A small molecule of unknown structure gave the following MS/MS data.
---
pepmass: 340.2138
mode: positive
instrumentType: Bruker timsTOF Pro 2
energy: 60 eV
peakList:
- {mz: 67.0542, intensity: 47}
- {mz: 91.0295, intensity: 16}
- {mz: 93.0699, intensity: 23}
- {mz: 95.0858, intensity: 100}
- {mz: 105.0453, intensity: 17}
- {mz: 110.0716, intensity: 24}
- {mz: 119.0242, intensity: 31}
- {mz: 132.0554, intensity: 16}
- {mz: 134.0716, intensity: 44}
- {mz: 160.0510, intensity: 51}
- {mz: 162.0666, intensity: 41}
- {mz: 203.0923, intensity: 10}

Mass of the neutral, [M+H]+ basis: 340.2138 - 1.0073 = 339.2065 Da
How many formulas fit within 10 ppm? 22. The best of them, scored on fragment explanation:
C16H26FN5O2 -1.6 ppm, 85%
C19H25N5O +1.8 ppm, 100%
C17H30N3O2P -3.1 ppm, 88%
C14H25F4N5 +5.6 ppm, 78%
C16H29N5OS -8.1 ppm, 85%
Looks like C19H25N5O is the answer: fragments fit, +1.8 ppm, RDBE 10.
With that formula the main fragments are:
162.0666 C8H8N3O+, loss of C11H18N2
160.0510 C8H6N3O+, loss of C11H20N2
134.0716 C7H8N3+, loss of C12H18N2O
105.0453 C6H5N2+, loss of C13H21N3O
95.0858 C7H11+, loss of C12H15N5O
93.0699 C7H9+, loss of C12H17N5O
67.0542 C5H7+, loss of C14H19N5O
Fragmentation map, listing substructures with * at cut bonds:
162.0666 *C(=O)c1ccc2nnc(C)n2c1
160.0510 *C(=O)c1ccc2nnc(C)n2c1
134.0716 *c1ccc2nnc(C)n2c1
95.0858 *C1CC2CCC1C2
In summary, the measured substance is Cc1nnc2ccc(C(=O)N3CCN(C4CC5CCC4C5)CC3)cn12, of composition C19H25N5O.
